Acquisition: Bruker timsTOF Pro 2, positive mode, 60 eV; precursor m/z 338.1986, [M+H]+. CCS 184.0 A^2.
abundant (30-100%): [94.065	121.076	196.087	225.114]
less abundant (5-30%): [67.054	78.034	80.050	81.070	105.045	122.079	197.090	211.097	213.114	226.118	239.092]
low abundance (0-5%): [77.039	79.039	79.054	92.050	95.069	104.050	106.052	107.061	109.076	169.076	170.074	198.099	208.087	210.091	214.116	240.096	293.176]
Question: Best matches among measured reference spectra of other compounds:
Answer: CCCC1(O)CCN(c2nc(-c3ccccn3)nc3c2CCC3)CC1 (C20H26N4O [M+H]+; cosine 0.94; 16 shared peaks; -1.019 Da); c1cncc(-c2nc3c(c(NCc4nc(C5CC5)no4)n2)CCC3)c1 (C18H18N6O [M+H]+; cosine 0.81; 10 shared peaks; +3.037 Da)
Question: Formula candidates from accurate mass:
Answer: C17H28N3O2P (-1.8 ppm), C18H28ClN3O (-2.3 ppm), C19H23N5O (+3.2 ppm), C11H24F5N5O (+3.6 ppm); 21 CHNOPSFCl formulas within 10 ppm
Question: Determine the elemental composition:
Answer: C19H23N5O
Question: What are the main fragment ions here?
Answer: 225.114 C13H13N4+; 213.114 C12H13N4+; 196.087 C12H10N3+; 121.076 C7H9N2+; 94.065 C6H8N+
Question: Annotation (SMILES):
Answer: c1ccc(-c2nc3c(c(NCC4(C(N)=O)CCCC4)n2)CCC3)nc1
Question: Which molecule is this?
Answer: 1-({[2-(pyridin-2-yl)-5H,6H,7H-cyclopenta[d]pyrimidin-4-yl]amino}methyl)cyclopentane-1-carboxamide
